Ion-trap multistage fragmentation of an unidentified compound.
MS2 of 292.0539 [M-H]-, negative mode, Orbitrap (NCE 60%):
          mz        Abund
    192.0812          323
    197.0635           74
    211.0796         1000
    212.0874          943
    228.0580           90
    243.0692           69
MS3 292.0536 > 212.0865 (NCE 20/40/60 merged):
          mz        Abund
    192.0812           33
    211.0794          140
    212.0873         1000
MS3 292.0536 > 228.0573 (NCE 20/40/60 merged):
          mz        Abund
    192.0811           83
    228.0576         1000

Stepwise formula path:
C15H12ClFNO2- -(CHClO2)-> C14H11FN-
C15H12ClFNO2- -(CHFO2)-> C14H11ClN-
Formula: C15H13ClFNO2
Class: Benzenoids > Benzene and substituted derivatives > Toluenes
Smiles: c1(Nc2c(F)cccc2Cl)ccc(C)cc1CC(=O)O
Name: Lumiracoxib
